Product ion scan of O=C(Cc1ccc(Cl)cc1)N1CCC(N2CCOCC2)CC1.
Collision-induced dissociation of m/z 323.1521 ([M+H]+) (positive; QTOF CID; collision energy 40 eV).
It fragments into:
84.0811 100 <C5H10N+>, 88.0758 6 <C4H10NO+>, 100.0756 3 <C5H10NO+>, 125.0155 37 <C7H6Cl+>, 166.0421 2 <C9H9ClN+>, 236.0840 9 <C13H15ClNO+>
CCS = 167.8
